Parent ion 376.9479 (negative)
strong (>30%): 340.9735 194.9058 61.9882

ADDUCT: [M+Cl]-
NEUTRAL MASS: 341.9786
FORMULA: C11H11BrN4O2S
GROUPS: amide, furan, aryl bromide
SMILES: Cc1nnc(N2CC(NC(=O)c3ccc(Br)o3)C2)s1
INSTRUMENT: Orbitrap ID-X
COLLISION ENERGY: NCE 20%
